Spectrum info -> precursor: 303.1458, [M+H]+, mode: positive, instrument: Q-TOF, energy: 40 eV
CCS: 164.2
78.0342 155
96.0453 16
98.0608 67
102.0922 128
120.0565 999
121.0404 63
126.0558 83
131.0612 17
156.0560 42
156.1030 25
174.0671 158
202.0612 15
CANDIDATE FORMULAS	C15H18N4O3 (+2.1 ppm), C12H25ClF2N2S (-3.2 ppm), C15H26O2S2 (+3.6 ppm); 33 CHNOPSFCl formulas within 10 ppm
FORMULA	C15H18N4O3
FRAGMENTS	174.0671 C9H8N3O+; 126.0558 C6H8NO2+; 120.0565 C6H6N3+; 102.0922 C5H12NO+; 78.0342 C5H4N+
SMILES	CC1COCCN1C(=O)CCc1nc(-c2ccccn2)no1
